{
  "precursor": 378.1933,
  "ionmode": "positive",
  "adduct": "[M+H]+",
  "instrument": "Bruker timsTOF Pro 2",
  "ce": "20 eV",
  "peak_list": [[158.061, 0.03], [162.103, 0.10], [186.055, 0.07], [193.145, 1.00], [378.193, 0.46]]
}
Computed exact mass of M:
377.1852
Precursor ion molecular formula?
C21H24N5O2+
Write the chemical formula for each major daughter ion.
193.145 C10H17N4+; 186.055 C11H8NO2+; 162.103 C9H12N3+
What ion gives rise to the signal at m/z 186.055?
C11H8NO2+
Precursor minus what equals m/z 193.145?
C11H7NO2
Chemical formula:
C21H23N5O2
double_bond_equivalents:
13
Contained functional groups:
amide; benzene ring; pyridine; piperidine
Structure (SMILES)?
CN(C(=O)Cc1cc2ccccc2[nH]c1=O)C1CCCN(c2cccnn2)C1
